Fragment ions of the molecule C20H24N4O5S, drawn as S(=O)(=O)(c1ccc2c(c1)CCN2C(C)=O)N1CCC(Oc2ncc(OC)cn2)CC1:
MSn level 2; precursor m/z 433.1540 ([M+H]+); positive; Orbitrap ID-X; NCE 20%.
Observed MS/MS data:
weak, below 5%:
305.0956 [C15H17N2O3S+]
medium, 5-30%:
82.0650 [C5H8N+], 127.0501 [C5H7N2O2+], 253.0641 [C11H13N2O3S+]
strong, above 30% of base peak:
224.0376 [C10H10NO3S+], 307.1110 [C15H19N2O3S+]
